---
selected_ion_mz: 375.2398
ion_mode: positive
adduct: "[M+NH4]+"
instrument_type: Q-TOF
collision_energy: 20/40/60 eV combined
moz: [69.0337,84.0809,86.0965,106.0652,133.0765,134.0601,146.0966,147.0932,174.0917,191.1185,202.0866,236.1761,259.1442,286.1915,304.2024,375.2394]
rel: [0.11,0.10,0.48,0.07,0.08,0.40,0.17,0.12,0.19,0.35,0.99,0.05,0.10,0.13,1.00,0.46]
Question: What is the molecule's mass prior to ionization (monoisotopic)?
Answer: 357.2052
Question: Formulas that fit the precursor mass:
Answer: C17H28FN3O4 (-1.1 ppm), C20H27N3O3 (+2.1 ppm), C14H28N7O2P (+4.9 ppm), C16H33ClFNO4 (-6.3 ppm); 40 CHNOPSFCl formulas within 10 ppm
Question: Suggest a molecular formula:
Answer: C20H27N3O3
Question: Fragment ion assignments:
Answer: 304.2024 C17H26N3O2+, 202.0866 C12H12NO2+, 191.1185 C11H15N2O+, 134.0601 C8H8NO+, 86.0965 C5H12N+
Question: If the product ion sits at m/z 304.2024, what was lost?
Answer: C3H5NO
Question: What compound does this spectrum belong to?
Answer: N-{2-[4-(acetamidomethyl)piperidine-1-carbonyl]phenyl}-N-methylcyclopropanecarboxamide
Question: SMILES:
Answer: CC(=O)NCC1CCN(C(=O)c2ccccc2N(C)C(=O)C2CC2)CC1
